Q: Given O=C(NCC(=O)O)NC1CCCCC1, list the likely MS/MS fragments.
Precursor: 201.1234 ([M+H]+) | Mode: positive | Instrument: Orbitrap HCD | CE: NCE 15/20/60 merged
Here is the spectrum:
55.054,207 "C4H7+"
76.039,1000 "C2H6NO2+"
83.085,59 "C6H11+"
